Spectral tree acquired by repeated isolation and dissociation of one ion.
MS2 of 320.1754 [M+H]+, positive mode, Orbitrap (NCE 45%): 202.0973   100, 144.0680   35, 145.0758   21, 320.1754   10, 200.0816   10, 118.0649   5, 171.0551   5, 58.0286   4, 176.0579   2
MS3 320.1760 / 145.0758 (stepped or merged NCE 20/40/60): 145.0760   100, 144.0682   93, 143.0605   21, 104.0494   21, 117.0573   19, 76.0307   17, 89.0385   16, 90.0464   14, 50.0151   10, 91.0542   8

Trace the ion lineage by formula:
C20H22N3O+, minus C11H13NO gives C9H9N2+
Elemental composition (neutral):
C20H21N3O
Proposed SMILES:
Cc1ccc(C(C)N(C)C(=O)c2ccc(-n3ccnc3)cc2)cc1
